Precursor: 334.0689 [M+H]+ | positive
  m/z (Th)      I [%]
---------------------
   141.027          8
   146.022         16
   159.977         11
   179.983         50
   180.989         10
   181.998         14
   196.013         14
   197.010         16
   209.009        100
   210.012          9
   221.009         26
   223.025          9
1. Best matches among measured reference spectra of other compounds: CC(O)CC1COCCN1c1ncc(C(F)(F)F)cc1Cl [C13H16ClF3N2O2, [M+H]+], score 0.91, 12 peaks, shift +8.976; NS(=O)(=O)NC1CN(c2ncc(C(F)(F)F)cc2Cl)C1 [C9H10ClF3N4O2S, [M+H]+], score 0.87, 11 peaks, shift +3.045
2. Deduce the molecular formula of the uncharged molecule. C12H11ClF3N5O
3. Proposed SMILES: c1nc(N2CCOCC2c2nc[nH]n2)c(Cl)cc1C(F)(F)F
4. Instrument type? Bruker timsTOF Pro 2
5. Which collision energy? 60 eV
6. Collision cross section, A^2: 167.5
